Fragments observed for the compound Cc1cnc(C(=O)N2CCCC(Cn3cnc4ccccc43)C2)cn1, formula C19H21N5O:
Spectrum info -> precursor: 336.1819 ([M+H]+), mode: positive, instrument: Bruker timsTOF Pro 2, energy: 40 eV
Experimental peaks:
intense:
93.045 [C5H5N2+] 121.040 [C6H5N2O+]
moderate:
218.129 [C12H16N3O+] 164.083 [C8H10N3O+] 150.067 [C7H8N3O+] 133.076 [C8H9N2+] 119.061 [C7H7N2+] 81.071 [C6H9+]
Ion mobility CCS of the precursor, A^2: 182.8
